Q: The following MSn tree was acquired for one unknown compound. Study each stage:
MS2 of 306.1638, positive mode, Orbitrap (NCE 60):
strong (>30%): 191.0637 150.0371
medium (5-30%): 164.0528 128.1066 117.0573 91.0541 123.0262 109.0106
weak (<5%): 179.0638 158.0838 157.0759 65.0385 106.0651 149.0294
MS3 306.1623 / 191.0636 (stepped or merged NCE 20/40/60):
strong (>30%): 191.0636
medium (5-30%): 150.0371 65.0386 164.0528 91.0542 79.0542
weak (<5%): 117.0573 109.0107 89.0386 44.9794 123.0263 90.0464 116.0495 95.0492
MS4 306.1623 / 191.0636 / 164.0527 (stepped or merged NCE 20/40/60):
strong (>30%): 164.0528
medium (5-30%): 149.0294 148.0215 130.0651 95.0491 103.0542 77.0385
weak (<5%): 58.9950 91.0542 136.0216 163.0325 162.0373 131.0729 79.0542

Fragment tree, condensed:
C16H24N3OS+, minus C6H13NO gives C10H11N2S+, minus CHN gives C9H10NS+
What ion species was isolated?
[M+H]+
Which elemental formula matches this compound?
C16H23N3OS
Canonical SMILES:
Cc1nc(C)c2c(C)c(CNCC3CCCCO3)sc2n1
